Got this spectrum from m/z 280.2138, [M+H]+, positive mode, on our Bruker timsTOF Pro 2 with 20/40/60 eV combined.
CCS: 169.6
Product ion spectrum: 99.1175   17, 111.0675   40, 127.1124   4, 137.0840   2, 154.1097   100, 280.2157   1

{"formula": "C14H25N5O", "smiles": "CCCC(CCC)C(=O)NC(C)c1nnnn1C1CC1"}
